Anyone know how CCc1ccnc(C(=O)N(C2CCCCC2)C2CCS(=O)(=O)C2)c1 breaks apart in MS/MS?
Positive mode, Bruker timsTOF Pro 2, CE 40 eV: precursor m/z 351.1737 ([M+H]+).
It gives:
77.0392 26 C6H5+
79.0549 39 C6H7+
106.0656 999 C7H8N+
124.0760 62 C7H10NO+
133.0764 244 C8H9N2+
134.0604 174 C8H8NO+
175.0873 36 C10H11N2O+
176.0947 81 C10H12N2O+
187.1232 22 C12H15N2+
251.0855 23 C12H15N2O2S+
269.0958 92 C12H17N2O3S+
CCS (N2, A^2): 181.5
